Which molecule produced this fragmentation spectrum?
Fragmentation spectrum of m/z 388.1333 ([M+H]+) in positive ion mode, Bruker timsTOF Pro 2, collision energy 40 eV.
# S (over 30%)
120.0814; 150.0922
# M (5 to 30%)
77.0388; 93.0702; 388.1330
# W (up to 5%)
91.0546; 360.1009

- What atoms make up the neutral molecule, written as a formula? C19H21N3O4S
- Write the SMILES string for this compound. s1c(C(=O)OCC)c(C)c2c(=O)n(Cc3ncc(C)c(OC)c3C)cnc12
